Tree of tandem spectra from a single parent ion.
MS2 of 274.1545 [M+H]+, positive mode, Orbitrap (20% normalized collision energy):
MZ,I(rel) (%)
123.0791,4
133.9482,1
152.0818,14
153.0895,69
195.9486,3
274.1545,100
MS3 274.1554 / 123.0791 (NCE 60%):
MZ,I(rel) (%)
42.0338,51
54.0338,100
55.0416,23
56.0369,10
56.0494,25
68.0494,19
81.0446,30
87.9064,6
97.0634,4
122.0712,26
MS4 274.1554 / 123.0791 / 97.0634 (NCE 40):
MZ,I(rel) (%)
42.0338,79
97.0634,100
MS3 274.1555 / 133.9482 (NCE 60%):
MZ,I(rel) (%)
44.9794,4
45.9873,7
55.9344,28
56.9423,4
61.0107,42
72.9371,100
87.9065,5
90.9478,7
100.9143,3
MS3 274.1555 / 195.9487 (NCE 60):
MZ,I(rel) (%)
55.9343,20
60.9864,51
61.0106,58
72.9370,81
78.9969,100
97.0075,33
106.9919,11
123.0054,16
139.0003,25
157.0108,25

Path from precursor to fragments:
C15H20N3O2+, minus C9H11O2 gives C6H9N3+, minus C2H2 gives C4H7N3+
{"formula": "C15H19N3O2", "smiles": "CCc1ccccc1OCc1nnc2n1CCOCC2"}
